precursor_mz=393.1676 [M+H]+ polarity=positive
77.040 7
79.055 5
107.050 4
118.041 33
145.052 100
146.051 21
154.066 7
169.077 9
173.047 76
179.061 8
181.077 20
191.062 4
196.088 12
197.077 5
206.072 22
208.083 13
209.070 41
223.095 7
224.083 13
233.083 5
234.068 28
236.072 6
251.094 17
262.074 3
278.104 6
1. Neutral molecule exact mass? 392.1597
2. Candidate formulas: C20H20N6O3 (+1.6 ppm), C11H26ClFN6O6 (+4.3 ppm), C11H25N10O2PS (-4.3 ppm), C11H28N4O9S (+6.7 ppm); 128 CHNOPSFCl formulas within 10 ppm
3. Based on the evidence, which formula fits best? C20H20N6O3
4. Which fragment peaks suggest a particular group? 77.040 = phenyl
5. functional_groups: amide; benzene ring; pyridine; morpholine
6. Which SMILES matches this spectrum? Cc1ccc(NC(=O)c2ccnc(-n3cncn3)c2)cc1C(=O)N1CCOCC1
7. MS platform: Bruker timsTOF Pro 2
8. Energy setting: 60 eV
9. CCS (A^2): 189.7
